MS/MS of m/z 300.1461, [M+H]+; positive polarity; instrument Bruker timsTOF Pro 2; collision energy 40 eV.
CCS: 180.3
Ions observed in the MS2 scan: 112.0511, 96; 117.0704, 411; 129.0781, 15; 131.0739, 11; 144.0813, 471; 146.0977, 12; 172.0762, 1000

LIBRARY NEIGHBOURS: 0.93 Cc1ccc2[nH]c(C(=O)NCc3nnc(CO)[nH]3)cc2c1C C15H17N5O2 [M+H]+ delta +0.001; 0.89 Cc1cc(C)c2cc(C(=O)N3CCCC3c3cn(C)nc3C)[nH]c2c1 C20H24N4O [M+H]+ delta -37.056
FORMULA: C15H17N5O2
SMILES: Cc1ccc2[nH]c(C(=O)NCc3n[nH]c(=O)n3C)cc2c1C
